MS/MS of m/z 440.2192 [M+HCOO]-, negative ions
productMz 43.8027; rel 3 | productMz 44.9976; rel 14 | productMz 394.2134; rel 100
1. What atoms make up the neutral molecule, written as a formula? C23H29N3O3
2. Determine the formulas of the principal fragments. 394.2134 C23H28N3O3-
3. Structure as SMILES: CC(NC(=O)C(c1ccccc1)N1CCC(O)CC1)C(=O)NCc1ccccc1
4. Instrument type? Orbitrap ID-X
5. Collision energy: NCE 15%
